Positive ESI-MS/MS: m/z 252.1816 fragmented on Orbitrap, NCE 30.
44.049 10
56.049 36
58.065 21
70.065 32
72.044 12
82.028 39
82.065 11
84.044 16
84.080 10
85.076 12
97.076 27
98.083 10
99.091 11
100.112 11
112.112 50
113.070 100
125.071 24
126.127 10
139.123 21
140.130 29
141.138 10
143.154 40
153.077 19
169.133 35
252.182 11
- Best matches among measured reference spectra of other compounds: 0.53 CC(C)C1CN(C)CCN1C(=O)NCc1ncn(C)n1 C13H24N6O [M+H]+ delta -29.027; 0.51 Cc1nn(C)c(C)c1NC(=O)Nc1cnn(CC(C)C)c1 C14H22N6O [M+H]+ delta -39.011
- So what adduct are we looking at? [M+H]+
- Chemical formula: C12H21N5O
- Major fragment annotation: 169.133 C9H17N2O+, 143.154 C8H19N2+, 140.130 C8H16N2+, 113.070 C5H9N2O+, 112.112 C7H14N+, 82.028 C4H4NO+, 70.065 C4H8N+, 56.049 C3H6N+
- Structure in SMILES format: CC(C)C1CN(C)CCN1C(=O)c1cnnn1C
